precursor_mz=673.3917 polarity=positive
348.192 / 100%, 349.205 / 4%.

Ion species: [2M+Na]+
Which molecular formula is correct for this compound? C17H23N7
Report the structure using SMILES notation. CN(CC1CCCN(C)C1c1ccnn1C)c1cnc(C#N)cn1
Instrument: Bruker timsTOF Pro 2
Collision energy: 40 eV
CCS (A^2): 252.2
